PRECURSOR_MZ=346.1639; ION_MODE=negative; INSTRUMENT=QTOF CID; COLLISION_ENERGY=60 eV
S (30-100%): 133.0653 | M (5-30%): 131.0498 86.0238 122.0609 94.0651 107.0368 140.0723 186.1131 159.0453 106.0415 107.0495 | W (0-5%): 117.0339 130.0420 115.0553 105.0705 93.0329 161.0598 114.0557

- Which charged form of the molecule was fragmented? [M-H]-
- Possible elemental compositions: C10H24F3N7OS (-1.0 ppm), C19H25NO5 (-6.0 ppm), C12H22F5N5O (-9.4 ppm); 43 CHNOPSFCl formulas within 10 ppm
- Neutral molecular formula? C19H25NO5
- Can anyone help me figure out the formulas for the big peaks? 133.0653 C9H9O-, 131.0498 C9H7O-, 122.0609 C7H8NO-, 94.0651 C6H8N-, 86.0238 C3H4NO2-
- Proposed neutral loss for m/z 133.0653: C10H15NO4
- Annotated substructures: carboxylic acid; amide; benzene ring
- Compound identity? 1-(3,4-dihydro-2H-1-benzopyran-4-amido)-3-ethoxy-2,2-dimethylcyclobutane-1-carboxylic acid
- Connectivity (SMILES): CCOC1CC(NC(=O)C2CCOc3ccccc32)(C(=O)O)C1(C)C
